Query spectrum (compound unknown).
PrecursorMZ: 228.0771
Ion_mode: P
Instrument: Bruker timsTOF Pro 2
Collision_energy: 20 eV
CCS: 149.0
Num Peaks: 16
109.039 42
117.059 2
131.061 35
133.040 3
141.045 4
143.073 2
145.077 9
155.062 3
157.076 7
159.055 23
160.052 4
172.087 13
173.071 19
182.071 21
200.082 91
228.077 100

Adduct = [M+H-CH3OH]+
Formula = C13H13N3O3
Smiles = COC(=O)c1cccc(NC(=O)c2cc(C)n[nH]2)c1
